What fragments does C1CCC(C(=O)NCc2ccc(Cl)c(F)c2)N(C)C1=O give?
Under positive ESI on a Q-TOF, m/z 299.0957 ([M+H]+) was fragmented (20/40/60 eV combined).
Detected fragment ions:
1) mz:77.038; relInt:3
2) mz:84.081; relInt:18
3) mz:91.054; relInt:17
4) mz:107.029; relInt:4
5) mz:107.049; relInt:4
6) mz:107.086; relInt:3
7) mz:112.076; relInt:100
8) mz:135.081; relInt:22
9) mz:143.006; relInt:25
10) mz:299.096; relInt:27
CCS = 171.5
